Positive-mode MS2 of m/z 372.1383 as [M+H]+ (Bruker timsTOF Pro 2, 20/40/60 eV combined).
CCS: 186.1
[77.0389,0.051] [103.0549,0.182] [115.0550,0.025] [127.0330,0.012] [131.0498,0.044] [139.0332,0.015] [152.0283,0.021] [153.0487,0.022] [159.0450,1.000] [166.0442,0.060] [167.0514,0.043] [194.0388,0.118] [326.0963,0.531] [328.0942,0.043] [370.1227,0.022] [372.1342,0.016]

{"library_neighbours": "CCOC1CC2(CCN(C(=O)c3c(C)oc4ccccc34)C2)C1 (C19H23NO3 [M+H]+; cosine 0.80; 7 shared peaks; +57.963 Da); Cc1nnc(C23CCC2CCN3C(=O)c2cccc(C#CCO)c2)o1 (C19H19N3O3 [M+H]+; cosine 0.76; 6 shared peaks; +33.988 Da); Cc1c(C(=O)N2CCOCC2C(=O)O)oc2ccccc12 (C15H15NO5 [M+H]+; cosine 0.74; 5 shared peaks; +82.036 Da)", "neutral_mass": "371.1304", "formula": "C19H21N3O3S", "fragments": "326.0963 C17H16N3O2S+; 194.0388 C8H8N3OS+; 166.0442 C7H8N3S+; 159.0450 C10H7O2+; 103.0549 C8H7+", "diagnostic_ions": "77.0389 = phenyl", "smiles": "N1(C(=O)c2oc3ccccc3c2COCC)CCN(c2nccs2)CC1"}
